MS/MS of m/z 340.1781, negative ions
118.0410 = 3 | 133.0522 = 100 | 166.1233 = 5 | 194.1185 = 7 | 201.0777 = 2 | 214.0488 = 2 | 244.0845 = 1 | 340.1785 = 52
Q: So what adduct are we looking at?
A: [M-H]-
Q: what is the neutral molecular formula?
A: C18H23N5O2
Q: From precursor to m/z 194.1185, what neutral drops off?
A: C7H6N4
Q: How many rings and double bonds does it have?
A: 10
Q: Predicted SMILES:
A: O=C(Nc1ccnc2ccnn12)C1CC(=O)N(C2CCCCCC2)C1
Q: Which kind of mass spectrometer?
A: Bruker timsTOF Pro 2
Q: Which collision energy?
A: 40 eV
Q: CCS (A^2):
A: 187.3
